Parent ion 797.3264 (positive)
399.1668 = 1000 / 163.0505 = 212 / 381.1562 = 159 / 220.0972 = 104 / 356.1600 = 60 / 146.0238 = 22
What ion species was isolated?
[2M+H]+
If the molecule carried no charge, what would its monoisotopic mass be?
398.1590
Which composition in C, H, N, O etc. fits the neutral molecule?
C20H22N4O5
Resolved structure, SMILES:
COc1cc(OC)cc(N2CCC(NC(=O)c3cccc(NC(N)=O)c3)C2=O)c1
Which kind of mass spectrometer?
Bruker timsTOF Pro 2
CE:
40 eV
Collision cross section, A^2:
276.0
